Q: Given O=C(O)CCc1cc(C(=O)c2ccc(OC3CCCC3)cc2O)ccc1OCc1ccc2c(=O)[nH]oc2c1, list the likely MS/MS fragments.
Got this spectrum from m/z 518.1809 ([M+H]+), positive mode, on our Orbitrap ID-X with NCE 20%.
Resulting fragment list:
ABUNDANT (>30%) | 148.0394	193.0497
LESS ABUNDANT (5-30%) | 137.0234	175.0392	205.0861
LOW ABUNDANCE (<5%) | 518.1796
